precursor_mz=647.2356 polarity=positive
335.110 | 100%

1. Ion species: [2M+Na]+
2. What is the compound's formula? C16H16N4O3
3. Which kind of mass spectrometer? Bruker timsTOF Pro 2
4. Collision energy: 20/40/60 eV combined
5. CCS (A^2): 231.2
